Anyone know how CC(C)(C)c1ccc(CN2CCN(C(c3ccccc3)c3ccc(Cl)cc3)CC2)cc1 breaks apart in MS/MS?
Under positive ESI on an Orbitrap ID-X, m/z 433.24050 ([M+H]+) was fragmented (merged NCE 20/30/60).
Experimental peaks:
{"mzs": [165.07011,166.07783,183.08072,201.04674,231.18607],
 "intensities": [19,55,4,100,3]}
